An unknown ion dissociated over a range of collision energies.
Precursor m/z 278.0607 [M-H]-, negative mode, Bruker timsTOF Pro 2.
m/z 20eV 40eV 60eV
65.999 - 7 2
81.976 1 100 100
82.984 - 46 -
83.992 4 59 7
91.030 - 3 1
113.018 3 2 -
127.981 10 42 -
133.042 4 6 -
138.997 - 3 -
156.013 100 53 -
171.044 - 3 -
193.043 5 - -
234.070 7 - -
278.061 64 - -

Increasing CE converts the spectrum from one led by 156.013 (C6H6NO2S-) to one led by 81.976 (C3NS-).
FRAGMENTS	156.013 C6H6NO2S-, 127.981 C4H2NO2S-, 83.992 C3H2NS-, 82.984 C3HNS-, 81.976 C3NS-
FORMULA	C12H13N3O3S
NAME	ethyl 2-{[(1H-pyrrol-2-yl)formamido]methyl}-1,3-thiazole-4-carboxylate
SMILES	CCOC(=O)c1csc(CNC(=O)c2ccc[nH]2)n1
